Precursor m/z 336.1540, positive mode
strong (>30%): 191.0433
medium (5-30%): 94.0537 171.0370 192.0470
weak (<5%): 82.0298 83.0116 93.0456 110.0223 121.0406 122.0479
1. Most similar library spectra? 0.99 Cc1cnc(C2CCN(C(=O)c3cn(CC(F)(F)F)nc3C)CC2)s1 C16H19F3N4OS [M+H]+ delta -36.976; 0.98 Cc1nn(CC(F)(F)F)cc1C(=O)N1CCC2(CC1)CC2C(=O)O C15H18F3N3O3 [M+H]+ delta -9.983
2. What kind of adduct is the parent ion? [M+H]+
3. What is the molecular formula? C14H20F3N3O3
4. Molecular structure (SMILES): COCC1CC(OC)CN1C(=O)c1cn(CC(F)(F)F)nc1C
5. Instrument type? Bruker timsTOF Pro 2
6. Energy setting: 60 eV
7. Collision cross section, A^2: 173.3
